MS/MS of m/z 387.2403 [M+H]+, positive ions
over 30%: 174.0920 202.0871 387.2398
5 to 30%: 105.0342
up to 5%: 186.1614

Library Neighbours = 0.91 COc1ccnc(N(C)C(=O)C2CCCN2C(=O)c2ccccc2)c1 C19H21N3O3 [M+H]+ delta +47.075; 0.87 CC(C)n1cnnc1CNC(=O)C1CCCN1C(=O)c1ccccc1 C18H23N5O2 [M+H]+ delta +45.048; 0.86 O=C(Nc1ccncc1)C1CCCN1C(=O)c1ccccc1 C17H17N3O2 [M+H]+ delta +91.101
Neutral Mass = 386.2318
Formula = C21H30N4O3
Smiles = CC(C)NC(=O)CN1CCN(C(=O)C2CCCN2C(=O)c2ccccc2)CC1
Instrument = Bruker timsTOF Pro 2
Collision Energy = 20 eV
Ccs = 194.4
